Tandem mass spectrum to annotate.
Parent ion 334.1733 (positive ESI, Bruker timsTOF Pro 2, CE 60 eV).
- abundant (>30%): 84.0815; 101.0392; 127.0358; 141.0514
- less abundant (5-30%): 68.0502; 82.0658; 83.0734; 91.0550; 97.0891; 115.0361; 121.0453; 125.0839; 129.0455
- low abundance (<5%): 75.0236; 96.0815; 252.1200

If [M+H]+ is correct, the neutral compound is 334.1733 - 1.0073 = 333.1660 Da.
Mass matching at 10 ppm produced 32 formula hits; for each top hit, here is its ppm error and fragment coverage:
C13H19N9O2 -0.4 ppm, 61%
C15H22F3N3O2 -1.2 ppm, 59%
C18H21F2N3O +2.3 ppm, 70%
C16H26F2NO2P -2.7 ppm, 62%
C11H18F3N9 +6.9 ppm, 66%
Of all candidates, C18H21F2N3O explains the product ions best (+2.3 ppm, RDBE 9).
Observed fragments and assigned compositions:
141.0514 C8H7F2+, loss of C10H15N3O
127.0358 C7H5F2+, loss of C11H17N3O
121.0453 C8H6F+, loss of C10H16FN3O
84.0815 C5H10N+, loss of C13H12F2N2O
83.0734 C5H9N+, loss of C13H13F2N2O
82.0658 C5H8N+, loss of C13H14F2N2O
68.0502 C4H6N+, loss of C14H16F2N2O
Substructure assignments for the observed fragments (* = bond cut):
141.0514 *CCc1cccc(F)c1F
127.0358 *Cc1cccc(F)c1F
84.0815 *CC1CCCN1*
83.0734 *CC1CCCN1*
The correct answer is 3-(2,3-difluorophenyl)-1-{2-[(2-methyl-1H-imidazol-1-yl)methyl]pyrrolidin-1-yl}propan-1-one, C18H21F2N3O, SMILES Cc1nccn1CC1CCCN1C(=O)CCc1cccc(F)c1F.
